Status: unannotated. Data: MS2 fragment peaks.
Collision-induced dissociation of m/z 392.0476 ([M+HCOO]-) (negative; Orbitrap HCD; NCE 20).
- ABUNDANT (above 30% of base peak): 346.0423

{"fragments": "346.0423 C16H13ClN3O2S-", "formula": "C16H14ClN3O2S", "rdbe": "11", "smiles": "O=C(NCC(O)c1cccc(Cl)c1)c1cn[nH]c1-c1ccsc1"}
